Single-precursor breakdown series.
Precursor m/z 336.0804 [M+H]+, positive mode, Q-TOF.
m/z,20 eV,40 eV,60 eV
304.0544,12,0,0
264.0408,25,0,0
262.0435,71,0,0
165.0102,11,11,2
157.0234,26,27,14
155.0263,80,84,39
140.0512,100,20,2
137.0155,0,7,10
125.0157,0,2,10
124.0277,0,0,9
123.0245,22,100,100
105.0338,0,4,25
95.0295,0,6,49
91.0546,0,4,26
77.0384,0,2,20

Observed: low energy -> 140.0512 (C7H7FNO+) base peak; high energy -> 123.0245 (C7H4FO+) base peak.
Peak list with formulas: 304.0544 C16H12ClFNO2+; 262.0435 C14H10ClFNO+; 165.0102 C9H6ClO+; 155.0263 C8H8ClO+; 140.0512 C7H7FNO+; 137.0155 C8H6Cl+; 123.0245 C7H4FO+; 105.0338 C7H5O+
Proposed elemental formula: C17H15ClFNO3
Report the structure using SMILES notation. COC(=O)CC(NC(=O)c1ccccc1F)c1ccccc1Cl
